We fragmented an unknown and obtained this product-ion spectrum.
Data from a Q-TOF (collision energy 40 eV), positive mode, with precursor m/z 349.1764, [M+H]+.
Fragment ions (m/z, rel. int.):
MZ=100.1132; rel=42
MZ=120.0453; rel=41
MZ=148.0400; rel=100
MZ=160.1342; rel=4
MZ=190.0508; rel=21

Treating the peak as [M+H]+ leaves a neutral of 349.1764 - 1.0073 = 348.1691 Da.
Filtering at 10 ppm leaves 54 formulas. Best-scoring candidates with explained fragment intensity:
C18H24N2O5 +1.7 ppm, 100%
C19H20N6O -2.1 ppm, 90%
C11H22ClFN10 -2.9 ppm, 98%
C16H21FN6O2 -5.4 ppm, 100%
C17H25N4O2P -6.9 ppm, 100%
Parsimony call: C18H24N2O5 (+1.7 ppm, RDBE 8) beats C16H21FN6O2, which covers the fragments equally but needs more heteroatom kinds.
The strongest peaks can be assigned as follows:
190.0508 C10H8NO3+, loss of C8H17NO2
160.1342 C8H18NO2+, loss of C10H7NO3
148.0400 C8H6NO2+, loss of C10H19NO3
120.0453 C7H6NO+, loss of C11H19NO4
100.1132 C6H14N+, loss of C12H11NO5
ID: COC(=O)C(CC(C)C)N(C)C(=O)CC1Oc2ccccc2NC1=O  FORMULA: C18H24N2O5
